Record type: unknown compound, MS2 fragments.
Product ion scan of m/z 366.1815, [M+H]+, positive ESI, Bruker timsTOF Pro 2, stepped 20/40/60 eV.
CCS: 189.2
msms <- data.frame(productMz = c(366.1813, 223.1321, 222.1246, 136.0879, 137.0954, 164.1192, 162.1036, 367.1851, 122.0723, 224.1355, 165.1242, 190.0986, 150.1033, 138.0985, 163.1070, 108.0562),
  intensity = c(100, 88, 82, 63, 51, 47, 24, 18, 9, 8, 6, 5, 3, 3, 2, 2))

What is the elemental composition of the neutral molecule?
C21H23N3O3
Enter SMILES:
COC(=O)C1CCc2nnc(C(C)Oc3ccc4ccccc4c3)n2CC1
